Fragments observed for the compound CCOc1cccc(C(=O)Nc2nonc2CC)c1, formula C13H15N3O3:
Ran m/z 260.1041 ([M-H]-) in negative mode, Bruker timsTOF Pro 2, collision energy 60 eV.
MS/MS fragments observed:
below 5%: 91.020 [C6H3O-]. 5-30%: 89.027 [C6H3N-],117.020 [C7H3NO-],118.029 [C7H4NO-],146.025 [C8H4NO2-]. above 30% of base peak: 92.026 [C4H2N3-],160.028.
Collision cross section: 174.3
